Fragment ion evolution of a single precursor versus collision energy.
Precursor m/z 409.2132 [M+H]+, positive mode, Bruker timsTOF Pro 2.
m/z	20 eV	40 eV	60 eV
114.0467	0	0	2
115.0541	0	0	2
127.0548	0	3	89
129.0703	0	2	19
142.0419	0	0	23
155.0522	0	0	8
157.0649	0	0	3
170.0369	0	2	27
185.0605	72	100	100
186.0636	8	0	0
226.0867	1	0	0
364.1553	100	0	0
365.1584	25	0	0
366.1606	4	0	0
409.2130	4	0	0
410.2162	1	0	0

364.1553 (C22H22NO4+) dominates at low energy and 185.0605 (C12H9O2+) at high energy.
fragments: 364.1553 C22H22NO4+, 185.0605 C12H9O2+, 170.0369 C11H6O2+, 142.0419 C10H6O+, 129.0703 C10H9+, 127.0548 C10H7+
formula: C24H28N2O4
smiles: COc1ccc(C(CNC(=O)c2cc3ccccc3cc2OC)N(C)C)cc1OC
